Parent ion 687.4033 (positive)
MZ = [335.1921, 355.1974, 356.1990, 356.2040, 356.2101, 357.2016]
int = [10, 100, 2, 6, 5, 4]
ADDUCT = [2M+Na]+
NEUTRAL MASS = 332.2073
FORMULA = C15H24N8O
FRAGMENTS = 355.1974 C15H24N8NaO+
INSTRUMENT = Bruker timsTOF Pro 2
COLLISION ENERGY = 20 eV
CCS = 258.8
